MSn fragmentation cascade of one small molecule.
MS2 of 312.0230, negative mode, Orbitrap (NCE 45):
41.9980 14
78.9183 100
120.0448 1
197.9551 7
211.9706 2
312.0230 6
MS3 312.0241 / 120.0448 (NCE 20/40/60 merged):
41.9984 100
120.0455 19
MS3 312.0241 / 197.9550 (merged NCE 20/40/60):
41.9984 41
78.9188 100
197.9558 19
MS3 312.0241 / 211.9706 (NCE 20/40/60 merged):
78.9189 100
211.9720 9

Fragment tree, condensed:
C13H15BrNO3-, minus C6H9BrO2 gives C7H6NO-
C13H15BrNO3-, minus C6H10O2 gives C7H5BrNO-
C13H15BrNO3-, minus C5H8O2 gives C8H7BrNO-
1. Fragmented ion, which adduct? [M-H]-
2. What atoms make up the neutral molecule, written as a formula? C13H16BrNO3
3. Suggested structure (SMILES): O=C(NCC1(O)CCOCC1)c1cccc(Br)c1
